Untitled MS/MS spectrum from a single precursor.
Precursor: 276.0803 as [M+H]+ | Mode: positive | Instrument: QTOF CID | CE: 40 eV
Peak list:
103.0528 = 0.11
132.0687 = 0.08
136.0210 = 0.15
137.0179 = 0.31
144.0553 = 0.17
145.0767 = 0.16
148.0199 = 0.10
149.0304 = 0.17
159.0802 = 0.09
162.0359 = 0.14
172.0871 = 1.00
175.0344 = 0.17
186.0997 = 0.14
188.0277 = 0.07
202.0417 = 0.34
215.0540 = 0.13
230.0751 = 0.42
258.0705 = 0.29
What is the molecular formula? C13H13N3O2S. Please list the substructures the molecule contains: carboxylic acid; pyrazole; thiazole. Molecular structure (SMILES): c1(C=Cc2cc3n(n2)CCC3)nc(C(=O)O)c(C)s1.
